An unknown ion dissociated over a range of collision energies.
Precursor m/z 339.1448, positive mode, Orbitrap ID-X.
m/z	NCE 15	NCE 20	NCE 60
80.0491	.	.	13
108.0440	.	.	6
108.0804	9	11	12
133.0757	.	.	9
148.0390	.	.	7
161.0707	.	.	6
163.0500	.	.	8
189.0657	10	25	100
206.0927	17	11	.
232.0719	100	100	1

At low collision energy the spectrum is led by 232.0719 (C11H10N3O3+); at high energy, 189.0657 (C10H9N2O2+) takes over.
1. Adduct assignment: [M+H]+
2. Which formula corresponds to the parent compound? C18H18N4O3
3. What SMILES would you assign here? Cc1cccc(NC(=O)NCCn2nc(-c3ccco3)ccc2=O)c1
